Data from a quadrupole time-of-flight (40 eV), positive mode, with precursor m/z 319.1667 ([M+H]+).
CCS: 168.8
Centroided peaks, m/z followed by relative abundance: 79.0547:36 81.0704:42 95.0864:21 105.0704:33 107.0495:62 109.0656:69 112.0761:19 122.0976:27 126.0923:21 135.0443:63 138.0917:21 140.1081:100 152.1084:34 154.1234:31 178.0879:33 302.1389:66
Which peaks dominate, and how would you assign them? 302.1389 C17H20NO4+, 140.1081 C8H14NO+, 135.0443 C8H7O2+, 109.0656 C7H9O+, 107.0495 C7H7O+
Fragment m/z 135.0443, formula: C8H7O2+
Loss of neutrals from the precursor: H3N (ammonia) to 302.1389
Formula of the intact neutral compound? C17H22N2O4
Substructures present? amide; benzene ring; piperidine
Structural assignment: NC(=O)c1cccc(OCC(=O)N2CCCC3(CCOC3)C2)c1
Name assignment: 3-(2-{2-oxa-7-azaspiro[4.5]decan-7-yl}-2-oxoethoxy)benzamide
